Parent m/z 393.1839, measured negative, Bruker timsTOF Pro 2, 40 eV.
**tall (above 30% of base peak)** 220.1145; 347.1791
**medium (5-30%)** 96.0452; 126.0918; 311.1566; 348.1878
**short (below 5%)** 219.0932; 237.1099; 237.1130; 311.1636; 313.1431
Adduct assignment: [M+HCOO]-
Best-fit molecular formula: C19H25FN2O3
Does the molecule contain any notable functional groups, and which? amide; alcohol; benzene ring; piperidine; aryl fluoride
Please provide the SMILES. NC(=O)C1(O)CCN(C(=O)C2(c3ccc(F)cc3)CCCCC2)CC1
